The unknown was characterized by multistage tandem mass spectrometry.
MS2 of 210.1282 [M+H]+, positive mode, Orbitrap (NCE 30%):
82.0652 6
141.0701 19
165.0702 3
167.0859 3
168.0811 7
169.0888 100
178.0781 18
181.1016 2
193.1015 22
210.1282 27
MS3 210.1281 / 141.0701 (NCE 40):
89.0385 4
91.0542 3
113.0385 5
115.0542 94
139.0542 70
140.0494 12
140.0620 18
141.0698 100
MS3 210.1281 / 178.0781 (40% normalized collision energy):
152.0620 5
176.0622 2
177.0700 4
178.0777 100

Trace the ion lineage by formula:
C15H16N+, minus C4H7N gives C11H9+
C15H16N+, minus CH6N gives C14H10+
Question: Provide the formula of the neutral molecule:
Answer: C15H15N
Question: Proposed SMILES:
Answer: c1ccc2cc(C34CNCC3C4)ccc2c1
Question: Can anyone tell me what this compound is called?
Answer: Centanafadine
